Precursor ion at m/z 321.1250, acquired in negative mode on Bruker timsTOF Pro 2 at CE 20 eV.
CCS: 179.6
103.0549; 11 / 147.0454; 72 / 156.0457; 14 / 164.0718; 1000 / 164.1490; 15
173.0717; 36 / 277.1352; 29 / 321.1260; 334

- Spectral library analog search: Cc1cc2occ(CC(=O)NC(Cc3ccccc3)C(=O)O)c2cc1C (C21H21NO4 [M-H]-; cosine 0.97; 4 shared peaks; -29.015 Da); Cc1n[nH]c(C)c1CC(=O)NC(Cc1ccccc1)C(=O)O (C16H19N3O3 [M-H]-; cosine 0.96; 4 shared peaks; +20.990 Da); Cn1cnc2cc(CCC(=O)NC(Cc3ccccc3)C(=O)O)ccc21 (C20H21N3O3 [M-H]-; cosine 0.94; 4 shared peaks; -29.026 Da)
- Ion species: [M-H]-
- Formulas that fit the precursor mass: C10H20FN6O3P (+1.3 ppm), C19H18N2O3 (+1.7 ppm), C7H18F4N8S (+3.6 ppm), C8H20F2N4O7 (+7.0 ppm); 48 CHNOPSFCl formulas within 10 ppm
- MolecularFormula: C19H18N2O3
- Main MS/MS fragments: 173.0717 C10H9N2O-, 164.0718 C9H10NO2-, 147.0454 C9H7O2-
- Compound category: Organic acids and derivatives > Carboxylic acids and derivatives
- Connectivity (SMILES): O=C(Cc1c[nH]c2ccccc12)NC(Cc1ccccc1)C(=O)O
- Which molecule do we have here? indole-3-acetyl-phenylalanine
